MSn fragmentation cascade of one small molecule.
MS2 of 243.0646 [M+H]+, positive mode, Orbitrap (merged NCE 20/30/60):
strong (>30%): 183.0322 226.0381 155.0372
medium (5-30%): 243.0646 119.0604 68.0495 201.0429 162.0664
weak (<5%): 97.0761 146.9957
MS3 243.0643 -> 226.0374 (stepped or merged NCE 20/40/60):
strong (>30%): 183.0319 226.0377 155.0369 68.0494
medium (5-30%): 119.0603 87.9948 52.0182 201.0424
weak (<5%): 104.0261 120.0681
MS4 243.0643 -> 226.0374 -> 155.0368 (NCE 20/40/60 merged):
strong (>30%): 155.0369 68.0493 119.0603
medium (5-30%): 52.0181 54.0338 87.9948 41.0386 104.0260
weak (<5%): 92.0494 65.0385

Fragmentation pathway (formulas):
C9H12ClN4O2+ -(H3N)-> C9H9ClN3O2+
1. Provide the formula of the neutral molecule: C9H11ClN4O2
2. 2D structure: N=C1CCCN1Cc1nc(O)nc(O)c1Cl
3. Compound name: Tipiracil
